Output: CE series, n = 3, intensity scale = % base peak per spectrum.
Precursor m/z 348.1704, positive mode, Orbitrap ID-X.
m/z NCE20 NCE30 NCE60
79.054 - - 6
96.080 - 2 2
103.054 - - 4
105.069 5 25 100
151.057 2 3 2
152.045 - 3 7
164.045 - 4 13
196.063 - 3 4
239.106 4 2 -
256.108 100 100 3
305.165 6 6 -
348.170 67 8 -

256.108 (C14H14N3O2+) rules the low-energy spectrum, and 105.069 (C8H9+) rules the high-energy one.
What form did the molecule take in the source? [M+H]+
Which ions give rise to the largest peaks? 256.108 C14H14N3O2+, 164.045 C7H6N3O2+, 105.069 C8H9+
Formula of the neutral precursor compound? C21H21N3O2
Any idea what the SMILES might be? c1cccc(C2NC(=O)NC3=C2C(=O)N(CCc2ccccc2)C3)c1C
